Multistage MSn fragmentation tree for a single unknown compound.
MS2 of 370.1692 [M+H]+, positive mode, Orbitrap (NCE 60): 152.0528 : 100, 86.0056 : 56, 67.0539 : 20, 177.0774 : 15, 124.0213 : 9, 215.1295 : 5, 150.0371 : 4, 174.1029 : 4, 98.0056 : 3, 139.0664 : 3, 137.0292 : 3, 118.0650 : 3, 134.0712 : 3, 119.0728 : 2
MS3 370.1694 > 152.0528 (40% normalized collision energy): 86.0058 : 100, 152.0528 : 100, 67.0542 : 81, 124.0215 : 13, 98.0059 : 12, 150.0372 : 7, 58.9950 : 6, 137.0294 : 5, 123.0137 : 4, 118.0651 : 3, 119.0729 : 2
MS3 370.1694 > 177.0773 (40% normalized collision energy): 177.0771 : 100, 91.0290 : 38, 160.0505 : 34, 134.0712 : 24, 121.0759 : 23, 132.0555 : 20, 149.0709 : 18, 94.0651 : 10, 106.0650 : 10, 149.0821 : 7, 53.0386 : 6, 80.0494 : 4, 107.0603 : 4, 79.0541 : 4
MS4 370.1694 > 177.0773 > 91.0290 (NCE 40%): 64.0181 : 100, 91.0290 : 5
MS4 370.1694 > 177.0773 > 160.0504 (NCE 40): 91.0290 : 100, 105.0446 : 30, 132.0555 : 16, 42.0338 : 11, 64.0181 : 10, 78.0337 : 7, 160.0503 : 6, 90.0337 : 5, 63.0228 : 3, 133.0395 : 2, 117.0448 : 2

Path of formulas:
C19H24N5OS+ -(C11H14N4O)-> C8H10NS+
C19H24N5OS+ -(C11H15NS)-> C8H9N4O+ -(H3N)-> C8H6N3O+
- State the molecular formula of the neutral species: C19H23N5OS
- Please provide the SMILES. Cc1cc(C(=O)NC2(c3nccs3)CCCC2)c2cnn(C(C)C)c2n1
